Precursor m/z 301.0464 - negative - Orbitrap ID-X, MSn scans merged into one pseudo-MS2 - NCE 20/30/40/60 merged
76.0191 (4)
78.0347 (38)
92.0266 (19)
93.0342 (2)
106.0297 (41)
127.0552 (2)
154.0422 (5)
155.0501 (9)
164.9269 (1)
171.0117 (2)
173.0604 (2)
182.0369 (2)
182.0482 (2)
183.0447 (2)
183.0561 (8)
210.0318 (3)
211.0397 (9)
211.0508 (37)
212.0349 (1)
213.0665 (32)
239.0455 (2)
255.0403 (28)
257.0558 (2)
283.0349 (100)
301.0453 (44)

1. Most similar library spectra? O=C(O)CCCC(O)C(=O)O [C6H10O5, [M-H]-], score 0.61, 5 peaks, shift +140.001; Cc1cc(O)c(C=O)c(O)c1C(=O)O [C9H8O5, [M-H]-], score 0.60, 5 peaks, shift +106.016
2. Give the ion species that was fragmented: [M-H]-
3. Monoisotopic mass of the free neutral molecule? 302.0539
4. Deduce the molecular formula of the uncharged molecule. C14H10N2O6
5. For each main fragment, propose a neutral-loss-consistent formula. 283.0349 C14H7N2O5-, 255.0403 C13H7N2O4-, 213.0665 C12H9N2O2-, 211.0508 C12H7N2O2-, 183.0561 C11H7N2O-, 106.0297 C6H4NO-, 92.0266 C6H4O-
6. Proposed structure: O=C(O)c1cc(N=Nc2ccc(O)c(C(=O)O)c2)ccc1O
7. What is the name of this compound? Olsalazine
